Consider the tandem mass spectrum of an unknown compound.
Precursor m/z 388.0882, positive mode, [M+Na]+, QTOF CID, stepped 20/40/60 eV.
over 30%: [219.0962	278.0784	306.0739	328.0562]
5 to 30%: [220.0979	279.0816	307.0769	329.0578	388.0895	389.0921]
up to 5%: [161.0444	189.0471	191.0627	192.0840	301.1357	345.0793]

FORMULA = C15H19N5O2S2
SMILES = CC(Sc1nc(N)c2c3c(sc2n1)CCCCC3)C(=O)NC(N)=O
NAME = [2-({3-amino-8-thia-4,6-diazatricyclo[7.5.0.0,2,7]tetradeca-1(9),2,4,6-tetraen-5-yl}sulfanyl)propanoyl]urea
